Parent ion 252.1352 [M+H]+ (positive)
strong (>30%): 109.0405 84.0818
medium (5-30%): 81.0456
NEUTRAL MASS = 251.1270
FORMULA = C12H17N3O3
PRECURSOR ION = C12H18N3O3+
FRAGMENTS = 109.0405 C5H5N2O+; 84.0818 C5H10N+; 81.0456 C4H5N2+
DIAGNOSTIC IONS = 84.0818 = tetrahydropyridinium (piperidine type)
SMILES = Cc1c[nH]nc1C(=O)N1CCCCC1CC(=O)O
NAME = 2-[1-(4-methyl-1H-pyrazole-3-carbonyl)piperidin-2-yl]acetic acid
INSTRUMENT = Bruker timsTOF Pro 2
COLLISION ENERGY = 60 eV
